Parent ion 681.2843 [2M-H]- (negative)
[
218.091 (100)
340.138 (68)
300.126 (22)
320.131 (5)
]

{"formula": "C15H18F3N5O", "instrument": "Bruker timsTOF Pro 2", "collision_energy": "60 eV", "ccs": "273.2"}
